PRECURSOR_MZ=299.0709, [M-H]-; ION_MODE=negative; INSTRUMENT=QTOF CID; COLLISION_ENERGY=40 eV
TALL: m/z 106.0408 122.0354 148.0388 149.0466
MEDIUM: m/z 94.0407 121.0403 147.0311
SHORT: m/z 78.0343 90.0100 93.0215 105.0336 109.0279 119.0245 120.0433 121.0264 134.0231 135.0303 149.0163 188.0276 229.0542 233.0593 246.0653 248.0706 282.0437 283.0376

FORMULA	C15H13ClN4O
SMILES	c1(C)noc2ncnc(NC3CCc4cc(Cl)ccc43)c12
